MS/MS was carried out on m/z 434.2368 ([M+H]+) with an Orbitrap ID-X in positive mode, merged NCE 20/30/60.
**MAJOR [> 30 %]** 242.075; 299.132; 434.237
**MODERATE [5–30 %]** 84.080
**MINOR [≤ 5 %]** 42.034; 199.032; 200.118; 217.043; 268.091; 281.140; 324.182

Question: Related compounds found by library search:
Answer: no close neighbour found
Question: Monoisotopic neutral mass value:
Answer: 433.2300
Question: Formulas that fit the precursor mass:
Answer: C25H31N5S (-1.1 ppm), C19H30F3N5O3 (-1.3 ppm), C18H34F3NO7 (+1.8 ppm), C15H36ClN5O7 (-1.9 ppm), C18H37F2NO6S (-3.3 ppm); 45 CHNOPSFCl formulas within 5 ppm
Question: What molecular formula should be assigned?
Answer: C25H31N5S
Question: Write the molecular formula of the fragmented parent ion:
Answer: C25H32N5S+
Question: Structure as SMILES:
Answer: Cc1cccc(CCNC(=S)Nc2ccc3nc(N4CCN(C)CC4)cc(C)c3c2)c1
Question: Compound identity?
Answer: 3-[4-METHYL-2-(4-METHYLPIPERAZIN-1-YL)QUINOLIN-6-YL]-1-[2-(3-METHYLPHENYL)ETHYL]THIOUREA
